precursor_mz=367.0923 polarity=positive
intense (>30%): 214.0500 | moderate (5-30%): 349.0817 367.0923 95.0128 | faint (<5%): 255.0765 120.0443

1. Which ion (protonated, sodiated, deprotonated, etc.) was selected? [M+H]+
2. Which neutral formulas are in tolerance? C19H14N2O6 (-0.4 ppm), C18H9F3N6 (+2.6 ppm), C11H17F2N6O2PS (+3.0 ppm), C12H11FN8O5 (+3.8 ppm); 76 CHNOPSFCl formulas within 5 ppm
3. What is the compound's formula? C19H14N2O6
4. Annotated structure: O=C(Nc1ccc(O)c(C(=O)O)c1)c1cccc(NC(=O)c2ccco2)c1
5. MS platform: Orbitrap ID-X
6. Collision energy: 30% (normalized)
